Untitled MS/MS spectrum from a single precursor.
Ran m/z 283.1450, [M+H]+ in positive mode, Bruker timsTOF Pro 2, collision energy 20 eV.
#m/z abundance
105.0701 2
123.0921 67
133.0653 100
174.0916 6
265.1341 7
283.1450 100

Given [M+H]+, one obtains M = 283.1450 - 1.0073 = 282.1377 Da.
10 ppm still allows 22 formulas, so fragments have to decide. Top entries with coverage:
C14H19FN2O3 -0.9 ppm, 96%
C8H20FN6O2P +2.8 ppm, 99%
C17H18N2O2 +3.2 ppm, 100%
C7H16F2N8O2 +4.6 ppm, 100%
Equal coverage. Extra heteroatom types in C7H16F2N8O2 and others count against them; C17H18N2O2 stands (+3.2 ppm, RDBE 10).
Explaining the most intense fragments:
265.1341 C17H17N2O+, loss of water (H2O)
174.0916 C11H12NO+, loss of C6H7NO
133.0653 C9H9O+, loss of C8H10N2O
123.0921 C7H11N2+, loss of C10H8O2
Identified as Cc1cccc(N(C)C(=O)C2CCOc3ccccc32)n1 (molecular formula C17H18N2O2).
